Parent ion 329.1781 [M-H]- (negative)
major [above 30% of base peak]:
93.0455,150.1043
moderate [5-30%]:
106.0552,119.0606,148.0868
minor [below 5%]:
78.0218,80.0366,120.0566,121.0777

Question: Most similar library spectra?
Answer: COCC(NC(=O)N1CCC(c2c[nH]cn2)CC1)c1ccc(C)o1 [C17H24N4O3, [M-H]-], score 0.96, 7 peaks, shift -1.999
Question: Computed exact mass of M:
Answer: 330.1856
Question: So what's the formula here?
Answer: C18H23FN4O
Question: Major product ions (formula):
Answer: 148.0868 C8H10N3-, 119.0606 C7H7N2-, 93.0455 C5H5N2-
Question: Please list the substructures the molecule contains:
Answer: urea, benzene ring, piperidine, imidazole, aryl fluoride
Question: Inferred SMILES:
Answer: CC(NC(=O)N1CCC(c2c[nH]cn2)CC1)c1ccc(C)c(F)c1
Question: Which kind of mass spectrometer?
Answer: Bruker timsTOF Pro 2
Question: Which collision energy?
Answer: 60 eV
Question: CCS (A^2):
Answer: 192.6
